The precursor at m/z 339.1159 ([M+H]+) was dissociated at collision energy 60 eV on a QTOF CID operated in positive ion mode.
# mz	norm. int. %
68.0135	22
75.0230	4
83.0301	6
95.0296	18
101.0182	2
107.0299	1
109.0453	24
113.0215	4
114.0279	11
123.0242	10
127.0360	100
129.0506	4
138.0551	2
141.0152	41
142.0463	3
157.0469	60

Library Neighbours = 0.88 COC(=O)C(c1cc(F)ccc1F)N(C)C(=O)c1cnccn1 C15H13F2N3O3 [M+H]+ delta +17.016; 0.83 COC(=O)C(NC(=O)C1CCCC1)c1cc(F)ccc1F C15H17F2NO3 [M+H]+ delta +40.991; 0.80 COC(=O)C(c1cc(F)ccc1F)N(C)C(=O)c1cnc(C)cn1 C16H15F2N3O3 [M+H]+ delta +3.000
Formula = C16H16F2N2O4
Precursor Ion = C16H17F2N2O4+
Smiles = COC(=O)C(NC(=O)c1cc(C(C)C)no1)c1ccc(F)cc1F
Name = methyl 2-(2,4-difluorophenyl)-2-{[3-(propan-2-yl)-1,2-oxazol-5-yl]formamido}acetate
